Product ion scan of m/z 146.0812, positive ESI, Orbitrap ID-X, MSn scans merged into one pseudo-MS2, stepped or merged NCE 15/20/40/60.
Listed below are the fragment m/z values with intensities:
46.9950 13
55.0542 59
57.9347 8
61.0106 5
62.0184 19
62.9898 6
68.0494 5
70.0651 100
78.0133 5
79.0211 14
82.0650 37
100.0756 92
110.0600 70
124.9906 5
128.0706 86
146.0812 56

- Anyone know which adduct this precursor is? [M+H]+
- Which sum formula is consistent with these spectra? C6H11NO3
- Structure, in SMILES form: O=C(O)C1CCCCN1O
- State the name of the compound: 1-hydroxypiperidine-2-carboxylic acid
